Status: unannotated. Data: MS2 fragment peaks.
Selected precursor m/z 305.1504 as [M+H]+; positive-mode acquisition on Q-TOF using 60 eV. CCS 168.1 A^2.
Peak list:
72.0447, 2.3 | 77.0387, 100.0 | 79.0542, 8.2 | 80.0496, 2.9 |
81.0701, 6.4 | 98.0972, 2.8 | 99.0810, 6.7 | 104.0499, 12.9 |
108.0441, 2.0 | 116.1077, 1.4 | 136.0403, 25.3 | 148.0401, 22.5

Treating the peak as [M+H]+ leaves a neutral of 305.1504 - 1.0073 = 304.1431 Da.
Got 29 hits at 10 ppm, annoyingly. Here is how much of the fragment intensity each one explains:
C9H20N8O2S +0.4 ppm, 88%
C16H20N2O4 +2.7 ppm, 100%
C14H17FN6O -5.5 ppm, 100%
Fragment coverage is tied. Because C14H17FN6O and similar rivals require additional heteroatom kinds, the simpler C16H20N2O4 is chosen (+2.7 ppm; RDBE 8).
My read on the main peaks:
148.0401 C8H6NO2+, loss of C8H15NO2
136.0403 C7H6NO2+, loss of C9H15NO2
104.0499 C7H6N+, loss of C9H15NO4
79.0542 C6H7+, loss of C10H14N2O4
77.0387 C6H5+, loss of C10H16N2O4; phenyl
The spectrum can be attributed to 3-(2-oxo-2,3-dihydro-1,3-benzoxazol-3-yl)-N-[1-(oxolan-2-yl)ethyl]propanamide, C16H20N2O4, CC(NC(=O)CCn1c(=O)oc2ccccc21)C1CCCO1.
